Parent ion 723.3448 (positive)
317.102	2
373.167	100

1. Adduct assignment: [2M+Na]+
2. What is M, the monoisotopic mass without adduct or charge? 350.1776
3. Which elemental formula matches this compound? C17H26N4O2S
4. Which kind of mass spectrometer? Bruker timsTOF Pro 2
5. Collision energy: 20/40/60 eV combined
6. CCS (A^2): 281.1
